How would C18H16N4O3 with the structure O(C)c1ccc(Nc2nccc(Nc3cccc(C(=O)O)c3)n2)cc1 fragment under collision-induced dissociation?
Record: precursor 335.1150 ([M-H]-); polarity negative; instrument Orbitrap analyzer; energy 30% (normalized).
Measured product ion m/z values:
High [> 30 %]: 147.055	291.124 [C17H15N4O-]
Mid [5–30 %]: 117.045	276.100
Low [≤ 5 %]: 215.093 [C11H11N4O-]	261.114 [C16H13N4-]	273.113 [C17H13N4-]	335.113 [C18H15N4O3-]
